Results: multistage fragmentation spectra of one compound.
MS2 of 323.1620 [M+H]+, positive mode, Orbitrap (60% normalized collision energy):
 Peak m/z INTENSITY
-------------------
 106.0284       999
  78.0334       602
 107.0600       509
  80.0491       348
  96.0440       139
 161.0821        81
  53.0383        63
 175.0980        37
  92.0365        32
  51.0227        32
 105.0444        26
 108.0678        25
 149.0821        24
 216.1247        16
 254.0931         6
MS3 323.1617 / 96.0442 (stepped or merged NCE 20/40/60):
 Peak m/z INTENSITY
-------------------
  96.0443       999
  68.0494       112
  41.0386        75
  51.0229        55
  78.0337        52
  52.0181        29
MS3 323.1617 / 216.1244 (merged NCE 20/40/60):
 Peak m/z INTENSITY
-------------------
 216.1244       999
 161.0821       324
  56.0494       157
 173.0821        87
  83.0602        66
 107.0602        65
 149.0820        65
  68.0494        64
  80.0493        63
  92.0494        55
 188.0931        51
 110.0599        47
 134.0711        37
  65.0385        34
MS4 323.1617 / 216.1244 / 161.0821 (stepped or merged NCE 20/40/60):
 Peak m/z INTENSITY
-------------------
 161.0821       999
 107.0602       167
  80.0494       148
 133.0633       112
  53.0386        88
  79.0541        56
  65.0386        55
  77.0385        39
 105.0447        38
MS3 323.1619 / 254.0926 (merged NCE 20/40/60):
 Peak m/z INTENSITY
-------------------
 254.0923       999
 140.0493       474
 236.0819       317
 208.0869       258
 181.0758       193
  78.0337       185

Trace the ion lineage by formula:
C17H19N6O+, minus C12H13N5 gives C5H6NO+
C17H19N6O+, minus C6H5NO gives C11H14N5+, minus C3H5N gives C8H9N4+
Q: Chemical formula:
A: C17H18N6O
Q: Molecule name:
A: 1-{5-METHYL-[1,2,4]TRIAZOLO[4,3-A]PYRIDIN-3-YL}-4-(PYRIDINE-3-CARBONYL)PIPERAZINE
Q: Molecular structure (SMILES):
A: Cc1cccc2nnc(N3CCN(C(=O)c4cccnc4)CC3)n12
